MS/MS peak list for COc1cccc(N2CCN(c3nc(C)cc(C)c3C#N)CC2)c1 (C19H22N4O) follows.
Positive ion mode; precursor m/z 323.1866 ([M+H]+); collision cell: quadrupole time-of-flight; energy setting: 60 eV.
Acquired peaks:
77.0389 49 C6H5+
104.0502 47 C7H6N+
106.0659 100 C7H8N+
107.0734 63 C7H9N+
118.0661 44 C8H8N+
119.0721 27 C8H9N+
131.0613 49 C8H7N2+
133.0677 36
135.0686 39
147.0924 25 C9H11N2+
148.0842 30
174.1031 73 C10H12N3+
Ion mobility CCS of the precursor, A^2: 183.1
